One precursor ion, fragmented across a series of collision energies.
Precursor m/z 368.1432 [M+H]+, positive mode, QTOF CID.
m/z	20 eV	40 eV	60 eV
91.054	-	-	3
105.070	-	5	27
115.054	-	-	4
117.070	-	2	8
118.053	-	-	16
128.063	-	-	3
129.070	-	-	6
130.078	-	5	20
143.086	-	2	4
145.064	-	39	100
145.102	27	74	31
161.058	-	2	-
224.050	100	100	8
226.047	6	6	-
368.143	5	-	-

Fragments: 145.102 C11H13+; 130.078 C10H10+; 105.070 C8H9+
Formula: C20H21N3O2S
Smiles: Cc1ccc2c(c1)C(Nc1ncnc3ccc(S(C)(=O)=O)cc13)CCC2
